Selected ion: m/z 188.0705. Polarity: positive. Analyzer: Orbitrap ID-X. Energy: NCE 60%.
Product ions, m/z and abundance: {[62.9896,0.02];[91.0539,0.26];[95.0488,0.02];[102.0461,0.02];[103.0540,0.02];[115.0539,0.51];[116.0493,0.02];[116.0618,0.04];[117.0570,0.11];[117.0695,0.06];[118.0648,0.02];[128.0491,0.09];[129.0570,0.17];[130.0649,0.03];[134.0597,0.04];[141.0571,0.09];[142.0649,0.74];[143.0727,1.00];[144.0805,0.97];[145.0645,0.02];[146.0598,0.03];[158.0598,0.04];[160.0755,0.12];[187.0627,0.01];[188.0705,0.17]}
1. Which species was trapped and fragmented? [M+H]+
2. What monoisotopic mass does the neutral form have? 187.0633
3. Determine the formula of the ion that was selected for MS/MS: C11H10NO2+
4. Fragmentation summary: 160.0755 C10H10NO+, 144.0805 C10H10N+, 143.0727 C10H9N+, 142.0649 C10H8N+, 129.0570 C9H7N+
5. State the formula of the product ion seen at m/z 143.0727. C10H9N+
6. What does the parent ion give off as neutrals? CO (carbon monoxide) to 160.0755; CO2 (carbon dioxide) to 144.0805; CH2O2 (formic acid (or H2O + CO)) to 142.0649
7. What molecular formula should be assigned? C11H9NO2
8. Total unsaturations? 8
9. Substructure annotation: carboxylic acid; benzene ring; pyridine
10. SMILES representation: c1ccnc2c(C)ccc(C(=O)O)c12
